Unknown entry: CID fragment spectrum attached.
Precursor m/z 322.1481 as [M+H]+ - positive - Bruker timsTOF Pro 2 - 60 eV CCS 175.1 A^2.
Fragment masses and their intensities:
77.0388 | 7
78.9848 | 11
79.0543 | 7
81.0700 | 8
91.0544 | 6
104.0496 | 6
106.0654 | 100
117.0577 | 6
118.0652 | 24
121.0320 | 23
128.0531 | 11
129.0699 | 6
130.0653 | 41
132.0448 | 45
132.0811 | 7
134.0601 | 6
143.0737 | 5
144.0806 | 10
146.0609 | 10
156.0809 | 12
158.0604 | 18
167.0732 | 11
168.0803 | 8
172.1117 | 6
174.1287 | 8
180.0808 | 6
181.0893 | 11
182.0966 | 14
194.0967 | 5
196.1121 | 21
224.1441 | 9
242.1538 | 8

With [M+H]+ as the ion type, we get M = 322.1481 - 1.0073 = 321.1408.
Formula: C17H23NO3S, +3.0 ppm, RDBE 7 (one of 31 candidates at 10 ppm).
Taking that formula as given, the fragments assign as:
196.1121 C14H14N+, loss of C3H10O3S
158.0604 C10H8NO+, loss of C7H16O2S
132.0448 C8H6NO+, loss of C9H18O2S
130.0653 C9H8N+, loss of C8H16O3S
121.0320 C4H9O2S+, loss of C13H15NO
118.0652 C8H8N+, loss of C9H16O3S
106.0654 C7H8N+, loss of C10H16O3S
Bond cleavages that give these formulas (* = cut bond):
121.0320 *CCCS(C)(=O)=O
We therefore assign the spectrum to CS(=O)(=O)CCCC(=O)N1CC2(CCCC2)c2ccccc21, a compound of formula C17H23NO3S.
